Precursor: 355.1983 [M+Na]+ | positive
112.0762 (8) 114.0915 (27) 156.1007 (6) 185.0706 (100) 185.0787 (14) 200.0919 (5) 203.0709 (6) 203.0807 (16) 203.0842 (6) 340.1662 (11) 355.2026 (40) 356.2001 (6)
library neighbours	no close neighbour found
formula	C19H28N2O3
smiles	c1ccc(N2CCOCC2)c(CN(C)C(=O)C2CCCOC2C)c1
instrument	Bruker timsTOF Pro 2
collision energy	20 eV
ccs	189.2
